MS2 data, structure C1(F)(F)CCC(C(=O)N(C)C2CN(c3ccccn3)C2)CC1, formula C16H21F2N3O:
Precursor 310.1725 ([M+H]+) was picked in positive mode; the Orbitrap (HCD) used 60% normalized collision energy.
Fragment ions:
Large [over 30%]: 133.076 [C8H9N2+]
Medium [5 to 30%]: 70.065 [C4H8N+]; 96.044 [C5H6NO+]; 99.060 [C6H8F+]; 107.060 [C6H7N2+]; 132.068 [C8H8N2+]; 134.060 [C8H8NO+]; 151.087 [C8H11N2O+]
Small [up to 5%]: 42.034 [C2H4N+]; 44.049 [C2H6N+]; 78.034 [C5H4N+]; 79.054 [C6H7+]; 95.060 [C5H7N2+]; 106.065 [C7H8N+]; 116.049 [C8H6N+]; 118.052 [C7H6N2+]; 121.076 [C7H9N2+]; 160.093 [C8H12F2N+]; 164.118 [C9H14N3+]
